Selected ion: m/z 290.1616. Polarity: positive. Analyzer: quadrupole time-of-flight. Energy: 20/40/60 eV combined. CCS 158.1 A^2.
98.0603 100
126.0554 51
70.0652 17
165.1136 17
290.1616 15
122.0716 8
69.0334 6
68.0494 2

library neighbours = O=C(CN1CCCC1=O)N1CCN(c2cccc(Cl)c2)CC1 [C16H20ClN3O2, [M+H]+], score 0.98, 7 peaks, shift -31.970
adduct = [M+H]+
neutral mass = 289.1539
candidate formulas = C14H19N5O2 (+1.6 ppm), C14H27NOS2 (+3.2 ppm), C13H23NO6 (+6.2 ppm); 11 CHNOPSFCl formulas within 10 ppm
formula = C14H19N5O2
fragments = 165.1136 C8H13N4+; 126.0554 C6H8NO2+; 122.0716 C6H8N3+; 98.0603 C5H8NO+; 70.0652 C4H8N+; 69.0334 C4H5O+
diagnostic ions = 70.0652 = pyrrolinium (proline/pyrrolidine immonium)
smiles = n1cccnc1N1CCN(C(=O)CN2CCCC2=O)CC1
